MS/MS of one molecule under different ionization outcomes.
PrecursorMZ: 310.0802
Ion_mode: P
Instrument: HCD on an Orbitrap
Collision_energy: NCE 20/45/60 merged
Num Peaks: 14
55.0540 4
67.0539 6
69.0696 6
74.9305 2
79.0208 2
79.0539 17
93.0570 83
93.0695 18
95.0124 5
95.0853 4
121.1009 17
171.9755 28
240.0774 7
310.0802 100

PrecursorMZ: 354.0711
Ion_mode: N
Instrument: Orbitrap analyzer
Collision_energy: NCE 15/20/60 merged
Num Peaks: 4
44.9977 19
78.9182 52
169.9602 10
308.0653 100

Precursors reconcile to 309.0729 from 310.0802 as [M+H]+; 309.0729 from 354.0711 as [M+HCOO]-.
Question: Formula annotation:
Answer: C15H20BrNO
Question: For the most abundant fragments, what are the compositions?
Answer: from the [M+HCOO]- precursor, 308.0653 C15H19BrNO-; 78.9182 Br-
Question: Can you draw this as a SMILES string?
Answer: O=C(CCC1CCCCC1)Nc1cccc(Br)c1
